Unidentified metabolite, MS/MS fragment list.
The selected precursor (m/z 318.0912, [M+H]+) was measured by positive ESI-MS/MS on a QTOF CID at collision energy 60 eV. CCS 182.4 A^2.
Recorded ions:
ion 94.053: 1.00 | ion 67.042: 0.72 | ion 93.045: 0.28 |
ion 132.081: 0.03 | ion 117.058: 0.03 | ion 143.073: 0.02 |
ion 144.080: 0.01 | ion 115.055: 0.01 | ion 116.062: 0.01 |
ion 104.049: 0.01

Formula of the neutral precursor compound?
C15H15N3O3S
Connectivity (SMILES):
O=C1CCCc2cc(S(=O)(=O)Nc3cccnc3)ccc2N1
